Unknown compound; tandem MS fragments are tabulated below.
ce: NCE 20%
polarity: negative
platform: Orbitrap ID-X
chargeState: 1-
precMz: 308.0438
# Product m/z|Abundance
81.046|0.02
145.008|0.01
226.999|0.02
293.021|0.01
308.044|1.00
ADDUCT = [M-H]-
FORMULA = C9H10F3N5O2S
GROUPS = sulfonamide; pyrazole; trifluoromethyl
SMILES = Cn1cc(S(=O)(=O)Nc2cn(C)nc2C(F)(F)F)cn1
